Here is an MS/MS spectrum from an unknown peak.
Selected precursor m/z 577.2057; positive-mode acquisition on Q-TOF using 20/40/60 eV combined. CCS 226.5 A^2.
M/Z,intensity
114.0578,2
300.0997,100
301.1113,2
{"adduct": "[2M+Na]+", "formula": "C10H19N3O4S", "name": "1-(morpholine-4-carbonyl)piperidine-3-sulfonamide", "smiles": "NS(=O)(=O)C1CCCN(C(=O)N2CCOCC2)C1"}
